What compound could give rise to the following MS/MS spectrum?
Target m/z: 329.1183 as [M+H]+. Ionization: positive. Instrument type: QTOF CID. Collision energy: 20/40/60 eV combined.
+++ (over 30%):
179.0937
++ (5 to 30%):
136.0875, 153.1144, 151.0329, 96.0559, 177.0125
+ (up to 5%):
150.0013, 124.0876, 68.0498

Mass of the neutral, [M+H]+ basis: 329.1183 - 1.0073 = 328.1110 Da
Elemental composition C15H16N6OS (+1.2 ppm, RDBE 11), picked from 67 formulas within 10 ppm.
Sub-formulas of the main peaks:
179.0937 C8H11N4O+, loss of C7H6N2S
177.0125 C8H5N2OS+, loss of C7H12N4
153.1144 C7H13N4+, loss of C8H4N2OS
151.0329 C7H7N2S+, loss of C8H10N4O
136.0875 C7H10N3+, loss of C8H7N3OS
96.0559 C4H6N3+, loss of C11H11N3OS
What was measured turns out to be Cc1nnc(CNC(=O)Nc2nc3ccccc3s2)n1C1CC1, i.e. C15H16N6OS.
